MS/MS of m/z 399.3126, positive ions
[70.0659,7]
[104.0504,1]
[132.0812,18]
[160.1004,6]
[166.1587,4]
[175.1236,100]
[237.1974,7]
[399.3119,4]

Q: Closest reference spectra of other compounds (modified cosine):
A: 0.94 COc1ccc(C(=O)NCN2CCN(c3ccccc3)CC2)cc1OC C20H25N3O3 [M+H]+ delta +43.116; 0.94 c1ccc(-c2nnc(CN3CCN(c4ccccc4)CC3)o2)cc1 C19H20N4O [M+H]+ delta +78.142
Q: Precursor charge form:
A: [M+H]+
Q: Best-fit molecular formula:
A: C24H38N4O
Q: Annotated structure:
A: O=C(CCN1CCN(c2ccccc2)CC1)NC1CCN(CC2CCCC2)CC1
Q: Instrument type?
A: Bruker timsTOF Pro 2
Q: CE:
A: 40 eV
Q: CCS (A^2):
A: 211.0
